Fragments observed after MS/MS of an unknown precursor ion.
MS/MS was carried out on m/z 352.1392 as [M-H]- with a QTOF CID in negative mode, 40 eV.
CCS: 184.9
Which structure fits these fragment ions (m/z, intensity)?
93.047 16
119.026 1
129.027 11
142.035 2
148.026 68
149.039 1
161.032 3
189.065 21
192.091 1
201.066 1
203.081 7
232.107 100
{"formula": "C16H18F3N5O", "smiles": "CN(CC1CCc2nc(C(F)(F)F)cn2C1)C(=O)Nc1cccnc1", "name": "3-methyl-1-(pyridin-3-yl)-3-{[2-(trifluoromethyl)-5H,6H,7H,8H-imidazo[1,2-a]pyridin-6-yl]methyl}urea"}
